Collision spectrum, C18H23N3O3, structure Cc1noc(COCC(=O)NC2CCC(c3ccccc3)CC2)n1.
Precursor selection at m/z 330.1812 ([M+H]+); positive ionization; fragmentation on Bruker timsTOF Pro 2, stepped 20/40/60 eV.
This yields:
peak(65.0389, 0.02); peak(69.0449, 0.06); peak(79.0546, 0.03); peak(81.0701, 0.13); peak(91.0545, 1.00); peak(97.0399, 0.29); peak(105.0700, 0.03); peak(115.0534, 0.04); peak(117.0703, 0.11); peak(127.0508, 0.46); peak(155.0458, 0.36); peak(159.1176, 0.15); peak(172.0726, 0.39); peak(330.1819, 0.32)
